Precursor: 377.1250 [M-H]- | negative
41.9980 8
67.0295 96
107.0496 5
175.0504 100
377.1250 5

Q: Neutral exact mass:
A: 378.1328
Q: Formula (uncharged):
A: C20H18N4O4
Q: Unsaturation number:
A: 14
Q: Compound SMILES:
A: O=C(N=C(NC(=O)OCc1ccccc1)n1cccn1)OCc1ccccc1
Q: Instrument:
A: Orbitrap ID-X
Q: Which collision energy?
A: NCE 20/30/60 merged
